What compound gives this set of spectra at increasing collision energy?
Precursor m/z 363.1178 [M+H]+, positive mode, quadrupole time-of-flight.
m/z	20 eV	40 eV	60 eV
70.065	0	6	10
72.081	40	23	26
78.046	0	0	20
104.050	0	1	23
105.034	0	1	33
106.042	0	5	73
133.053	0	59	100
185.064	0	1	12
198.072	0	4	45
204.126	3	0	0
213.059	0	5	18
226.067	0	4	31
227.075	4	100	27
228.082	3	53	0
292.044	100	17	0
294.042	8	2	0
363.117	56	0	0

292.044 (C14H11FNO3S+) dominates at low energy and 133.053 (C8H7NO+) at high energy.
1. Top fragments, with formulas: 292.044 C14H11FNO3S+, 133.053 C8H7NO+, 105.034 C7H5O+, 104.050 C7H6N+, 78.046 C6H6+, 72.081 C4H10N+
2. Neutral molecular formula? C18H19FN2O3S
3. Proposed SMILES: c1(S(=O)(=O)Nc2cccc(C)c2C(=O)N2CCCC2)ccccc1F
4. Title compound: 2-fluoro-N-[3-methyl-2-(pyrrolidine-1-carbonyl)phenyl]benzene-1-sulfonamide
